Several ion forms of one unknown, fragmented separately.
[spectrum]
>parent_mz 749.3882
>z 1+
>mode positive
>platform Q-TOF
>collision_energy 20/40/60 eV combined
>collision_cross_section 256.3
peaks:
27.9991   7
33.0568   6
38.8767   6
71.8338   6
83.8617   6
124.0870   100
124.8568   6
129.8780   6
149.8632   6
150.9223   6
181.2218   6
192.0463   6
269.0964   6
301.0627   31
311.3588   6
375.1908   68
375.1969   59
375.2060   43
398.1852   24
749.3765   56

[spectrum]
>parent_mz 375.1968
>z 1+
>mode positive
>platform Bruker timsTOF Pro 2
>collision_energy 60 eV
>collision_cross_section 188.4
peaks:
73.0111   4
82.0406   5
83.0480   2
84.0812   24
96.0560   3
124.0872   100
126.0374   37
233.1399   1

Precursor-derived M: 374.1905 from 749.3882 as [2M+H]+, 374.1895 from 375.1968 as [M+H]+.
FORMULA	C18H26N6OS
FRAGMENTS	from the [M+H]+ precursor, 126.0374 C6H8NS+, 124.0872 C6H10N3+, 96.0560 C4H6N3+, 84.0812 C5H10N+, 82.0406 C3H4N3+
SMILES	Cc1cnc(C(C)NC(=O)N2CCCCC2c2nnc3n2CCCC3)s1
